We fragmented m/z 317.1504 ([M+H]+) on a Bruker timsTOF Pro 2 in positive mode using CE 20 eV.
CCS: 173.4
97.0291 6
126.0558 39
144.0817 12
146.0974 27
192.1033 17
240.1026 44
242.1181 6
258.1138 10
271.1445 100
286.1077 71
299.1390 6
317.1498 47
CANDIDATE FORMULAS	C10H26ClN4O3P (+0.1 ppm), C12H23F3N2O2S (-0.3 ppm), C20H19F3 (-2.4 ppm), C17H20N2O4 (+2.6 ppm), C13H24F3O3P (+5.1 ppm); 45 CHNOPSFCl formulas within 10 ppm
FORMULA	C17H20N2O4
PRECURSOR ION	C17H21N2O4+
NAME	1-[1-(methylcarbamoyl)cyclopropanecarbonyl]-3-phenylpyrrolidine-3-carboxylic acid
SMILES	CNC(=O)C1(C(=O)N2CCC(C(=O)O)(c3ccccc3)C2)CC1
